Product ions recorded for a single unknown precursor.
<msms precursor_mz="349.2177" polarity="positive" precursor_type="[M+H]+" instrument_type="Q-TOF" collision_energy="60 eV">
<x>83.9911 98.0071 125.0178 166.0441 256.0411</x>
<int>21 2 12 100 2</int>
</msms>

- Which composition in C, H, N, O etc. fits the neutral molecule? C17H28N6S
- Enter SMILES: N1(C2CCC(NCc3c(C)nc4sc(C)nn34)CC2)CCNCC1
